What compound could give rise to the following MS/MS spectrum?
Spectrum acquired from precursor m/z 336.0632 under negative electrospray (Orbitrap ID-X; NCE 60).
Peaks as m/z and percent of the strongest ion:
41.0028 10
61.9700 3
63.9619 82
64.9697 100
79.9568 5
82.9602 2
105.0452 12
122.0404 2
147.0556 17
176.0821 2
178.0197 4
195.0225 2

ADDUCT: [M-H]-
FORMULA: C12H14F3N3O3S
GROUPS: sulfonamide; furan; pyrazole; trifluoromethyl
SMILES: Cn1nccc1-c1ccc(CNS(=O)(=O)CCC(F)(F)F)o1
